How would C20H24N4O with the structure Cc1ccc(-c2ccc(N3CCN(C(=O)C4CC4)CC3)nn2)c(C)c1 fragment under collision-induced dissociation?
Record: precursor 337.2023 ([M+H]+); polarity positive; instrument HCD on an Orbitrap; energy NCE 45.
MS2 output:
strong (>30%): 269.1764
medium (5-30%): 69.0330 226.1339 337.2017
